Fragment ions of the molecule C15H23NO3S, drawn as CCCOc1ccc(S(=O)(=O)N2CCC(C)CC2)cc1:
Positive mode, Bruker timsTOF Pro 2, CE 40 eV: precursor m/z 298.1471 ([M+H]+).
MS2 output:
MEDIUM, 5-30%:
199.0427 [C9H11O3S+]; 105.0702 [C8H9+]; 91.0544 [C7H7+]; 79.0544 [C6H7+]; 65.0388 [C5H5+]
STRONG, 30-100%:
156.9961 [C6H5O3S+]; 135.0811 [C9H11O+]; 109.0289; 98.0966 [C6H12N+]; 93.0338 [C6H5O+]
